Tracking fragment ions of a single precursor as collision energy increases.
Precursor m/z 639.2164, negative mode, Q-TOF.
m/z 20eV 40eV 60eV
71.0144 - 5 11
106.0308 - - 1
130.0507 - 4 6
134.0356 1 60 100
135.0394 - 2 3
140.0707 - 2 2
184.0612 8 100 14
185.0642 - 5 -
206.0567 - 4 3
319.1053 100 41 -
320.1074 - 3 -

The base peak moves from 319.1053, C14H15N4O5-, at the lowest energy to 134.0356, C6H4N3O-, at the highest.
Q: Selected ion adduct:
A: [2M-H]-
Q: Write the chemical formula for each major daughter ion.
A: 319.1053 C14H15N4O5-; 184.0612 C8H10NO4-; 134.0356 C6H4N3O-; 71.0144 C3H3O2-
Q: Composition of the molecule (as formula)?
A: C14H16N4O5
Q: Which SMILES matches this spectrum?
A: c12ccccn1c(=O)n(CCC(=O)N1CCOCC1C(=O)O)n2
